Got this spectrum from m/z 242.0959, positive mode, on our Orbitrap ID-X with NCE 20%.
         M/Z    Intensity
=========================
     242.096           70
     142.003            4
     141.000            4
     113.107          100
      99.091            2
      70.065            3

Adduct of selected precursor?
[M+H]+
Q: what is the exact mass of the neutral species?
241.0885
Give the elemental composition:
C10H15N3O2S
What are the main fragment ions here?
113.107 C6H13N2+; 70.065 C4H8N+
Molecular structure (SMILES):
CN1CCN(Cc2nc(C(=O)O)cs2)CC1
